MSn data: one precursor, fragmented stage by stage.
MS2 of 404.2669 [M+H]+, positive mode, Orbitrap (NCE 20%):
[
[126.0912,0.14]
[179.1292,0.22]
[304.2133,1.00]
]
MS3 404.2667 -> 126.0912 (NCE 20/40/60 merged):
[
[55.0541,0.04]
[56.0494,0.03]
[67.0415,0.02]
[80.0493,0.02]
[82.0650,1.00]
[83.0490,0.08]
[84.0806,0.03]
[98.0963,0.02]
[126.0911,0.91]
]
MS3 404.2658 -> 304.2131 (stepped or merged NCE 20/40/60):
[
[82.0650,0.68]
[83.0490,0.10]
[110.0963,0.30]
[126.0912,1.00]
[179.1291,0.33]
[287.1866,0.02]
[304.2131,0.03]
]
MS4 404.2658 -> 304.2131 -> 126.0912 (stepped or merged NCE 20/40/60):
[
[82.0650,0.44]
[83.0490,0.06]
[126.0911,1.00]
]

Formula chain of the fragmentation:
C21H34N5O3+ -(C14H22N4O2)-> C7H12NO+
C21H34N5O3+ -(C5H8O2)-> C16H26N5O+ -(C9H14N4)-> C7H12NO+
- What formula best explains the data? C21H33N5O3
- Deduced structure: CC(C)(C)OC(=O)N1CCC(CC(=O)N2C3CCC2CC(n2cncn2)C3)CC1
